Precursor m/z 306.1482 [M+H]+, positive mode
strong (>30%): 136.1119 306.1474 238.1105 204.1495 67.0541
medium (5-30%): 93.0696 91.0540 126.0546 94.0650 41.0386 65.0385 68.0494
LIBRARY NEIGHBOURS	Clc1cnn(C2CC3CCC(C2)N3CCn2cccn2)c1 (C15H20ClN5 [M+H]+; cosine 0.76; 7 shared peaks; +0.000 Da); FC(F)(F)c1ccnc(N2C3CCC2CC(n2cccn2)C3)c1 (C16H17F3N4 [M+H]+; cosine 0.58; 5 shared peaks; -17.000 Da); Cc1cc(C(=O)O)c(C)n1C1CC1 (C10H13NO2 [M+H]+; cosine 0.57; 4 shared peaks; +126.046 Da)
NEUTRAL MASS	305.1416
FORMULA	C20H19NO2
FRAGMENTS	93.0696 C7H9+, 91.0540 C7H7+, 67.0541 C5H7+
SMILES	CCOc1ccc(N=Cc2c(OC)ccc3ccccc23)cc1
INSTRUMENT	Orbitrap ID-X, MSn scans merged into one pseudo-MS2
COLLISION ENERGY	NCE 20/30/40/60 merged
